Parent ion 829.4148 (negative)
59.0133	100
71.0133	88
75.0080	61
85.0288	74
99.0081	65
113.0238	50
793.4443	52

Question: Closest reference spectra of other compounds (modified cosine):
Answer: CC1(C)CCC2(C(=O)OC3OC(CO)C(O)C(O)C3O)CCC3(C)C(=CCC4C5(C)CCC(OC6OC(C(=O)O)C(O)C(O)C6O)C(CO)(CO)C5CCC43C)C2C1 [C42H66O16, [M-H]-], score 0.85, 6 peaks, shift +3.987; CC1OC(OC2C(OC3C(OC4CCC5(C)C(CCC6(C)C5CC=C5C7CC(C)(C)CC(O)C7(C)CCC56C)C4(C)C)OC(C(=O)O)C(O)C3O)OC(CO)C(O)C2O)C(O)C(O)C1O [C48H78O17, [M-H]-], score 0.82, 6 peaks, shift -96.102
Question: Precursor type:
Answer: [M+Cl]-
Question: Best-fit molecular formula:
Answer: C42H66O14
Question: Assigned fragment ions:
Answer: 113.0238 C5H5O3-, 99.0081 C4H3O3-, 71.0133 C3H3O2-, 59.0133 C2H3O2-
Question: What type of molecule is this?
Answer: Lipids and lipid-like molecules / Prenol lipids
Question: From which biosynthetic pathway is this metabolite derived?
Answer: Terpenoids > Triterpenoids > Oleanane triterpenoids
Question: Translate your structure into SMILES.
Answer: CC1(C)CCC2(C(=O)O)CCC3(C)C(=CCC4C5(C)CCC(OC6OC(C(=O)O)C(O)C(O)C6OC6OC(CO)C(O)C(O)C6O)C(C)(C)C5CCC43C)C2C1
Question: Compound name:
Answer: Zingibroside R1
Question: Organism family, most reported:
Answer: Araliaceae
Question: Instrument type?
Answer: Orbitrap ID-X
Question: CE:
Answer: merged NCE 15/20/60
